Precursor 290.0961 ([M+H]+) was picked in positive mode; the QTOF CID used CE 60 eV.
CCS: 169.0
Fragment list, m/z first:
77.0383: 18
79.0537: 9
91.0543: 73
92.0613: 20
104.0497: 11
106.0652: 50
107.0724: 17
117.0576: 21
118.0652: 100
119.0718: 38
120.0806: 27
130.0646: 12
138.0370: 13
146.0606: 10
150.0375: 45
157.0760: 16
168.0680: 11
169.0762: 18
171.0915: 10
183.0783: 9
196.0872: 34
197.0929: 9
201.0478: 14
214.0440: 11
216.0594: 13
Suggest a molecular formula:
C14H15N3O2S
Suggested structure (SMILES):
COCC(=O)Nc1ccc(Sc2ncccn2)cc1C
